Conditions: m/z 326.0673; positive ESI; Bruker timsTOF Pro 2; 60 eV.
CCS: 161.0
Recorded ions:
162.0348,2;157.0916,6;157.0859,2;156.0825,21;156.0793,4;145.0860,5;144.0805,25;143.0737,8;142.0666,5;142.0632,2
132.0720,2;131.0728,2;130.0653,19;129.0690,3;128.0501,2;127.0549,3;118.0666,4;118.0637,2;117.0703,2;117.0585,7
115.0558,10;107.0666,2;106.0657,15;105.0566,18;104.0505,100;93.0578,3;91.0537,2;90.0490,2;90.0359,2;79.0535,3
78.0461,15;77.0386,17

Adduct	[M+H]+
Precursor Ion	C12H15F3NO4S+
Diagnostic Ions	77.0386 = phenyl
Formula	C12H14F3NO4S
Groups	sulfone; alcohol; aniline nitrogen; benzene ring; trifluoromethyl
Smiles	O=S(=O)(c1ccccc1NCC1(CO)COC1)C(F)(F)F
